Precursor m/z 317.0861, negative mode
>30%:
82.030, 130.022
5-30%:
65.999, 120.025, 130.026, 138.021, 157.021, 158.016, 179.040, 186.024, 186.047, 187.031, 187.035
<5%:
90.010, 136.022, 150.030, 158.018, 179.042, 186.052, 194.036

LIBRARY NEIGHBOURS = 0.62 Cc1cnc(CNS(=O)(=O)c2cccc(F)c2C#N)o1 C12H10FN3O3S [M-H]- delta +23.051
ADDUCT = [M-H]-
NEUTRAL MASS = 318.0928
CANDIDATE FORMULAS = C15H12F2N4O2 (+1.7 ppm), C8H20FN4O4PS (+2.2 ppm), C11H19N4O3PS (+5.7 ppm), C10H10F4N8 (-9.7 ppm); 69 CHNOPSFCl formulas within 10 ppm
FORMULA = C15H12F2N4O2
PRECURSOR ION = C15H11F2N4O2-
SMILES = Cc1cc(CNC(=O)c2c[nH]nc2-c2c(F)cccc2F)no1
INSTRUMENT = Bruker timsTOF Pro 2
COLLISION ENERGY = 60 eV
CCS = 172.6
